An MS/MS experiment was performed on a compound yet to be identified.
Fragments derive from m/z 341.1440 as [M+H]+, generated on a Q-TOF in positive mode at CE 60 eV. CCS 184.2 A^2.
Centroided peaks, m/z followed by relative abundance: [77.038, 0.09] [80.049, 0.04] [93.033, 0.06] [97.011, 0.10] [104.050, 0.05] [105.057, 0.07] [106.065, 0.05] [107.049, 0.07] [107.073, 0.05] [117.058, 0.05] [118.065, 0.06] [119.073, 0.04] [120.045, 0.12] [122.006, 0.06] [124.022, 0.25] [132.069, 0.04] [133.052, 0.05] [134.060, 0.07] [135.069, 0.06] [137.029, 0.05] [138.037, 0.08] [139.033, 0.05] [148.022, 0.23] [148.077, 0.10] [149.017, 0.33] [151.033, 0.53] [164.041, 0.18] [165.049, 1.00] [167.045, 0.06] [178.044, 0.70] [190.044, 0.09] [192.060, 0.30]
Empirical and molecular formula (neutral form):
C18H20N4OS
Report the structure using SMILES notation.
COc1cccc(N2CCN(c3ncnc4c(C)csc34)CC2)c1
